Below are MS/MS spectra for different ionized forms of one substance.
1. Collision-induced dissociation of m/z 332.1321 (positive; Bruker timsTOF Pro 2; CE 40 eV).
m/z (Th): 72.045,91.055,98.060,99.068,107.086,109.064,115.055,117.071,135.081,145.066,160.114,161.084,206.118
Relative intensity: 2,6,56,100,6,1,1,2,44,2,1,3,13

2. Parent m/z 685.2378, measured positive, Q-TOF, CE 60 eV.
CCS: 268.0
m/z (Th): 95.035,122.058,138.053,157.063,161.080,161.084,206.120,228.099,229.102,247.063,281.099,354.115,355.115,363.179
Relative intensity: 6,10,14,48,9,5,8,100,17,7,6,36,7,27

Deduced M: 331.1248 from 332.1321 as [M+H]+; 331.1243 from 685.2378 as [2M+Na]+.
Formula: C18H21NO3S
Fragments: from the [2M+Na]+ precursor, 228.099 C12H15NNaO2+, 161.084 C10H11NO+, 157.063 C9H10NaO+, 138.053 C5H9NNaO2+, 122.058 C5H9NNaO+
Smiles: Cc1cccc(OC(C)C(=O)NCCS(=O)c2ccccc2)c1
